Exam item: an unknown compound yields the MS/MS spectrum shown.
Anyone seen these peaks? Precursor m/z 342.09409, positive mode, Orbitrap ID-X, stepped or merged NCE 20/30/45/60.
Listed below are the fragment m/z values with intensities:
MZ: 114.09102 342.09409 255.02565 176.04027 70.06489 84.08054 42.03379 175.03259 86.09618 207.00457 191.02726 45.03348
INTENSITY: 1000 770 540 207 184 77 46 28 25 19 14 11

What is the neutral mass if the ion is [M+H]+? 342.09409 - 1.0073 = 341.0868 Da.
Formula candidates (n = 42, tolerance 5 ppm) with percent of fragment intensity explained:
C8H18F3N3O6S -0.1 ppm, 100%
C14H19N3O3S2 +0.1 ppm, 100%
C12H13F2N7OS -0.7 ppm, 99%
C10H15F3N5O3P +1.0 ppm, 100%
C9H11F4N7O3 +2.5 ppm, 99%
C14H19N3O3S2 or C8H18F3N3O6S? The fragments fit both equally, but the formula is C14H19N3O3S2 (+0.1 ppm, RDBE 7).
So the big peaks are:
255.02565 C10H11N2O2S2+, loss of morpholine (C4H9NO)
176.04027 C9H8N2S+, loss of C5H12NO3S
114.09102 C6H12NO+, loss of C8H8N2O2S2
84.08054 C5H10N+, loss of C9H10N2O3S2
70.06489 C4H8N+, loss of C10H12N2O3S2
42.03379 C2H4N+, loss of C12H16N2O3S2
Final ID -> CS(=O)(=O)c1cccc2sc(NCCN3CCOCC3)nc12 | C14H19N3O3S2
